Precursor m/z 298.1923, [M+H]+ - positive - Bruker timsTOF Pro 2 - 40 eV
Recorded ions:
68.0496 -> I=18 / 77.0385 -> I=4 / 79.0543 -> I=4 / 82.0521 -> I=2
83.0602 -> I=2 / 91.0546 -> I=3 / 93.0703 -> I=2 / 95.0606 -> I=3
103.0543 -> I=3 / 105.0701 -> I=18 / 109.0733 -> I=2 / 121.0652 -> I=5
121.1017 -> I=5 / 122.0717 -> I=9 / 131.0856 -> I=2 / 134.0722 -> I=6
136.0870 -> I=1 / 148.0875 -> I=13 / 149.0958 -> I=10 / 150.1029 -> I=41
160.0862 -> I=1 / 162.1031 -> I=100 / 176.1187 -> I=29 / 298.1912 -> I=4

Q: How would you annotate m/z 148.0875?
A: C8H10N3+
Q: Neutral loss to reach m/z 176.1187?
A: C8H10O
Q: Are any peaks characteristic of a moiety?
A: 77.0385 = phenyl
Q: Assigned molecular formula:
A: C18H23N3O
Q: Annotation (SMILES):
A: C1CC1c1nc(C2CC2)nn1CCOc1cc(C)ccc1C
